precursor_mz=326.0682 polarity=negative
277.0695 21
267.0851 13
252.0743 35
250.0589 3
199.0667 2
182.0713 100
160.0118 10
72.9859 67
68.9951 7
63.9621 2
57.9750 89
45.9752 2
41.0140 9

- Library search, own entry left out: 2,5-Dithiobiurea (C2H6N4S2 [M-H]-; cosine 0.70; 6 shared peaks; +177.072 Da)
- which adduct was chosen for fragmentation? [M-H]-
- Formula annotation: C13H12F3N5S
- For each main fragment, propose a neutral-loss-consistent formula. 267.0851 C12H10F3N4-; 252.0743 C12H9F3N3-; 182.0713 C11H8N3-; 72.9859 CHN2S-; 57.9750 CNS-
- What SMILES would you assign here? c1(NNC(N)=S)nc(-c2cccc(C)c2)cc(C(F)(F)F)n1
- Chemical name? 2-Thiosemicarbazido-6-(m-tolyl)-4-(trifluoromethyl)pyrimidine
- Instrument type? Orbitrap ID-X
- CE: NCE 60%
